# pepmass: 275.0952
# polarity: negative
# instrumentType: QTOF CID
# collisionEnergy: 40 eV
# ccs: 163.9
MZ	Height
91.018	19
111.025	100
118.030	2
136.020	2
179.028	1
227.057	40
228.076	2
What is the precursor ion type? [M-H]-
Which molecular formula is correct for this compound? C13H13FN4O2
Give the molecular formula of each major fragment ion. 227.057 C11H7N4O2-, 111.025 C6H4FO-, 91.018 C6H3O-
Propose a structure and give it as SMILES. O=C(Nc1nnc2n1CCCC2)c1c(O)cccc1F
